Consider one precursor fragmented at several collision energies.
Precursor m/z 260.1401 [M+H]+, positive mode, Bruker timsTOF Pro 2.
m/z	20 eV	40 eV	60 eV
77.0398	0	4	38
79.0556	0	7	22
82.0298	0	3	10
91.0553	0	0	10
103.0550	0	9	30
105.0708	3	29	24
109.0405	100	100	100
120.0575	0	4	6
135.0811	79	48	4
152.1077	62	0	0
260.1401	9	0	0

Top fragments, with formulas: 152.1077 C9H14NO+, 135.0811 C9H11O+, 109.0405 C5H5N2O+, 105.0708 C8H9+, 103.0550 C8H7+, 91.0553 C7H7+, 79.0556 C6H7+, 77.0398 C6H5+
Formula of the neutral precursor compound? C14H17N3O2
Structure, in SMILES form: COc1ccccc1CCNC(=O)c1cn[nH]c1C
